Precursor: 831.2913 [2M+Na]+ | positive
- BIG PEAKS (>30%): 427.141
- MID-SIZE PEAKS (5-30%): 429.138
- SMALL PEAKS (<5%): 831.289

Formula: C21H25ClN2O4
Precursor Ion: C42H50Cl2N4NaO8+
Instrument: Bruker timsTOF Pro 2
Collision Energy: 20/40/60 eV combined
Ccs: 282.3
